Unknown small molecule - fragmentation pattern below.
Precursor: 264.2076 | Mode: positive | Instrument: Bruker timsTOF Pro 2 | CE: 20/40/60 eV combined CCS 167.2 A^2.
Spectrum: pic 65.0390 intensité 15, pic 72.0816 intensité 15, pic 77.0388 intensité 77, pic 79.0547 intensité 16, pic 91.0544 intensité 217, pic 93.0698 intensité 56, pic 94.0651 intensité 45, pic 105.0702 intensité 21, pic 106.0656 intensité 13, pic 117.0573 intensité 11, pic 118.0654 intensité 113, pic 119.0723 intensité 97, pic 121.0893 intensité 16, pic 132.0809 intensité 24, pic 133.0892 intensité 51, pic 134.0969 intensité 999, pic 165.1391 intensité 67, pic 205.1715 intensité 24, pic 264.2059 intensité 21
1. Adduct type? [M+H]+
2. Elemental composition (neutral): C15H25N3O
3. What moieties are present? amide; primary amine; aniline nitrogen; benzene ring
4. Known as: 2-amino-N-{[3-(dimethylamino)phenyl]methyl}-N-methylpentanamide
5. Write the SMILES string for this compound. CCCC(N)C(=O)N(C)Cc1cccc(N(C)C)c1
